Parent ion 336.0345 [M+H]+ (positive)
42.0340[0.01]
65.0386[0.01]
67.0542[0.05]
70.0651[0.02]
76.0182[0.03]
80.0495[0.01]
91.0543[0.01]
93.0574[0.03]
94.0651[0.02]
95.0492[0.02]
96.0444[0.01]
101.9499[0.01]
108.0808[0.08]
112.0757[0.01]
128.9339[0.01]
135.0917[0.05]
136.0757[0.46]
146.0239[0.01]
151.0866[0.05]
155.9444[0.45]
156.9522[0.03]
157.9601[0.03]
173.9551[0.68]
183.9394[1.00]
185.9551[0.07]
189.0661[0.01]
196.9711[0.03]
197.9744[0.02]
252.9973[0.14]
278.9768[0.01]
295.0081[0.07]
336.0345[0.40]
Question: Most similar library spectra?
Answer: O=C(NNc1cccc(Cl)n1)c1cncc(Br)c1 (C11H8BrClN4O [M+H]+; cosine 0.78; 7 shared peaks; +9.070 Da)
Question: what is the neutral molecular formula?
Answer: C14H14BrN3O2
Question: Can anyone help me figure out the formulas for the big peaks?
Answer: 252.9973 C10H10BrN2O+, 185.9551 C6H5BrNO+, 183.9394 C6H3BrNO+, 155.9444 C5H3BrN+, 151.0866 C8H11N2O+, 136.0757 C8H10NO+, 135.0917 C8H11N2+, 108.0808 C7H10N+
Question: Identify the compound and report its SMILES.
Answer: Cc1cc(C2CCCN2C(=O)c2cncc(Br)c2)on1
Question: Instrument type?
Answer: Orbitrap ID-X
Question: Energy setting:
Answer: merged NCE 20/30/60
